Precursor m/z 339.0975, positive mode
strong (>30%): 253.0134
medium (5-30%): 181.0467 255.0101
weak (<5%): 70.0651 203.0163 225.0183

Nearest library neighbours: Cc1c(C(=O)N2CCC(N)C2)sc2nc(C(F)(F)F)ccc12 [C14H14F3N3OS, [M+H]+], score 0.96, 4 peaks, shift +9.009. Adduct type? [M+H]+. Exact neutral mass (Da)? 338.0901. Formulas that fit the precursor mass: C16H16F2N2O2S (+0.5 ppm), C9H20ClFN2O8 (+3.0 ppm), C8H15ClF4N6O2 (+6.2 ppm), C8H17F3N4O5S (+9.0 ppm), C12H17F6O2P (+9.4 ppm); 97 CHNOPSFCl formulas within 10 ppm. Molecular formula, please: C16H16F2N2O2S. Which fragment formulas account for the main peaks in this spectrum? 253.0134 C12H7F2O2S+; 225.0183 C11H7F2OS+; 203.0163 C11H7O2S+. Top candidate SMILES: O=C(NC1CCNC1)c1ccc(-c2ccc(OC(F)F)cc2)s1. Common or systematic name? 5-[4-(difluoromethoxy)phenyl]-N-(pyrrolidin-3-yl)thiophene-2-carboxamide. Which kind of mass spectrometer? Bruker timsTOF Pro 2. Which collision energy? 40 eV. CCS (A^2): 186.5.
